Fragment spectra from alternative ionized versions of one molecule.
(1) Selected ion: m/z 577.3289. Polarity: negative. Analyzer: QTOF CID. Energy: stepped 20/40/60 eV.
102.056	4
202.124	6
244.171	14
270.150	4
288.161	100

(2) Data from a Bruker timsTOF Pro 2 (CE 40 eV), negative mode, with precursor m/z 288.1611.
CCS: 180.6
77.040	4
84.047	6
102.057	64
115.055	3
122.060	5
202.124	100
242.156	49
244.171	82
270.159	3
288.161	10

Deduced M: 289.1681 from 577.3289 as [2M-H]-; 289.1684 from 288.1611 as [M-H]-.
What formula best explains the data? C17H23NO3. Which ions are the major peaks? from the [2M-H]- precursor, 288.161 C17H22NO3-, 270.150 C17H20NO2-, 244.171 C16H22NO-, 202.124 C13H16NO-, 102.056 C4H8NO2-. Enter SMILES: O=C(O)CCCNC(=O)C1CCC(c2ccccc2)CC1.
